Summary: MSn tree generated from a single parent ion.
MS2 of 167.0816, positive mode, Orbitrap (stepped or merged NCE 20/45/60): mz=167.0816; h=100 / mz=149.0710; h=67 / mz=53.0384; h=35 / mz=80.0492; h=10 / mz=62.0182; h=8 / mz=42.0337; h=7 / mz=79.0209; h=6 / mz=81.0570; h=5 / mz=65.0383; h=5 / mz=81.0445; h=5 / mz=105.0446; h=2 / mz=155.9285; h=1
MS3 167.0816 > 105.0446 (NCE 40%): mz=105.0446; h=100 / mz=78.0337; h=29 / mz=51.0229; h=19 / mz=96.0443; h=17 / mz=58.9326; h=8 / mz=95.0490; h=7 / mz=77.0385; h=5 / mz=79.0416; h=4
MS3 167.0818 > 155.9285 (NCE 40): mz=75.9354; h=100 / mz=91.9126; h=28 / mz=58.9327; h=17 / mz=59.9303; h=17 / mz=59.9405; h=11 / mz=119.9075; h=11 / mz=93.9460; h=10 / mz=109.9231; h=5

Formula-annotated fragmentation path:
C8H11N2O2+ -(C2H6O2)-> C6H5N2+
Adduct: [M+H]+. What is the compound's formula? C8H10N2O2. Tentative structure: Cn1nc(C(=O)O)cc1C1CC1.
